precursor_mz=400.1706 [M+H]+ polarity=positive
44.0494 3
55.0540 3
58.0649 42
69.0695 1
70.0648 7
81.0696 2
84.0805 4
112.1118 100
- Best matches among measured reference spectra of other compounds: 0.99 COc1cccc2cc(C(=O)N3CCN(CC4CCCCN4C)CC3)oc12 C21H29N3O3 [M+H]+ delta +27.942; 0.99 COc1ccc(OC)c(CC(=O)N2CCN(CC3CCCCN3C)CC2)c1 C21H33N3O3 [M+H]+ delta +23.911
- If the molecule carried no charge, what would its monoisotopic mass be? 399.1628
- State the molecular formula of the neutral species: C18H26FN3O4S
- Which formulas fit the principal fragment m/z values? 112.1118 C7H14N+, 84.0805 C5H10N+, 70.0648 C4H8N+, 58.0649 C3H8N+, 55.0540 C4H7+
- How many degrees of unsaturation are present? 7
- Which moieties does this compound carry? carboxylic acid; tertiary amine; sulfonamide; benzene ring; piperidine; piperazine; aryl fluoride
- Give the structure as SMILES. c1(S(=O)(=O)N2CCN(CC3CCCCN3C)CC2)cc(F)cc(C(=O)O)c1
- Which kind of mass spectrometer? Orbitrap ID-X
- CE: NCE 60
